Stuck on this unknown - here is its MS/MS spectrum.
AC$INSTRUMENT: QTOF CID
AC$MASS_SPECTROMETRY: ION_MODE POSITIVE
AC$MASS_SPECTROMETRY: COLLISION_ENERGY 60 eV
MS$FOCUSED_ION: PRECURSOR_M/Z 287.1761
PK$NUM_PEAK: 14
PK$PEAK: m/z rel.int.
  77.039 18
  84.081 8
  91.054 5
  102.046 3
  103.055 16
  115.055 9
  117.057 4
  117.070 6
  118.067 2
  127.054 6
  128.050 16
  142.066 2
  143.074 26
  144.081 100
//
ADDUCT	[M+H]+
FORMULA	C17H22N2O2
SMILES	COC1CCCN(C(=O)Cc2cn(C)c3ccccc23)C1
